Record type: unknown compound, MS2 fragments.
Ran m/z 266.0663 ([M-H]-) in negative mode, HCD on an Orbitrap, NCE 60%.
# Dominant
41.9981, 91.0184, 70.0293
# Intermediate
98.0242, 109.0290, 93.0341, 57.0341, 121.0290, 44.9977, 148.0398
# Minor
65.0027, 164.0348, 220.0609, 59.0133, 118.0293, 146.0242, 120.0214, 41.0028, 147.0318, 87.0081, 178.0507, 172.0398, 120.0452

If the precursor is [M-H]-, then M = 266.0663 + 1.0073 = 267.0736 Da.
Candidates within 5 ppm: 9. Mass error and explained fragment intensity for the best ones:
C7H14ClN5O4 +0.5 ppm, 77%
C10H15F2NO3S -1.9 ppm, 94%
C13H14FNO2S +2.4 ppm, 96%
C12H13NO6 -2.7 ppm, 100%
Second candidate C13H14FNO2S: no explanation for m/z 164.0348. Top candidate C12H13NO6: C8H6NO3-.
Chosen: C12H13NO6. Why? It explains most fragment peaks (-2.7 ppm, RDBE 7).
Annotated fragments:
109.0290 C6H5O2-, loss of C6H7NO4
98.0242 C4H4NO2-, loss of C8H8O4
91.0184 C6H3O-, loss of C6H9NO5
70.0293 C3H4NO-, loss of C9H8O5
41.9981 CNO-, loss of C11H12O5; cyanate
Solution: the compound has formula C12H13NO6 and SMILES CC(O)(CNC(=O)c1ccc2c(c1)OCO2)C(=O)O.
